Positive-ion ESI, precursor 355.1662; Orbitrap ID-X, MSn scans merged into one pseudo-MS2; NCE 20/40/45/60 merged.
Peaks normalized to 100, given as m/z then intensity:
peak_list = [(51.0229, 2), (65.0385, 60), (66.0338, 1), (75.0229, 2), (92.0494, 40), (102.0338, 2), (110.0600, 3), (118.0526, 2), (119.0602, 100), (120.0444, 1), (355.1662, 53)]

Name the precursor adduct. [M+H]+
Neutral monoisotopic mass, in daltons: 354.1593
Which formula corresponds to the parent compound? C21H18N6
Ion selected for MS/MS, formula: C21H19N6+
Detected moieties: aniline nitrogen, benzene ring
So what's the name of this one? 4,4',4''-(1,3,5-Triazine-2,4,6-triyl)trianiline
Identify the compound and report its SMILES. c1cc(N)ccc1-c1nc(-c2ccc(N)cc2)nc(-c2ccc(N)cc2)n1
